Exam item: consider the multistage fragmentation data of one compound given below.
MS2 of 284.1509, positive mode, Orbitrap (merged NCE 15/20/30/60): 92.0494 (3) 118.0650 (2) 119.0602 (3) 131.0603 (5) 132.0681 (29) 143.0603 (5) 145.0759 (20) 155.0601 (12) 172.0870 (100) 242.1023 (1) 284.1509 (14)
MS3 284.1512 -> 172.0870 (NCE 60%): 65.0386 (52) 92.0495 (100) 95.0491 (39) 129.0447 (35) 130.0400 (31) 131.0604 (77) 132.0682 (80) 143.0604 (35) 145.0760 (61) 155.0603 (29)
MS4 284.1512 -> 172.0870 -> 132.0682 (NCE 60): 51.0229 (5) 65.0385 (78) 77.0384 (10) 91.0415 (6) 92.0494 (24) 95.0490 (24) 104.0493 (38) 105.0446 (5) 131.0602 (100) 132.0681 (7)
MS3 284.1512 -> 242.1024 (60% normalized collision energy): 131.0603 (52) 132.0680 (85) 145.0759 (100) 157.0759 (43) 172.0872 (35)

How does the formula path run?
C15H18N5O+ -(C5H8N2O)-> C10H10N3+ -(C2H2N)-> C8H8N2+
C15H18N5O+ -(C3H6)-> C12H12N5O+
- What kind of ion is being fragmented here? [M+H]+
- Elemental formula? C15H17N5O
- Which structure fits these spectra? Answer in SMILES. CC(C)c1noc(CNc2ccccc2-n2cccn2)n1
